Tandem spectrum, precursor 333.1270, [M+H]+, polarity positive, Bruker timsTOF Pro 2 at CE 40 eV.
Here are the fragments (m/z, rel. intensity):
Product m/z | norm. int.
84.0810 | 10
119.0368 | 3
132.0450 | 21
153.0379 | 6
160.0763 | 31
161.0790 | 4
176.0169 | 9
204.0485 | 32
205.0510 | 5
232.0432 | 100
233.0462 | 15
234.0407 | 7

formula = C17H20N2O3S
smiles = CCOc1ccc(-c2nc(C(=O)N3CCCC(O)C3)cs2)cc1
name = 1-[2-(4-ethoxyphenyl)-1,3-thiazole-4-carbonyl]piperidin-3-ol
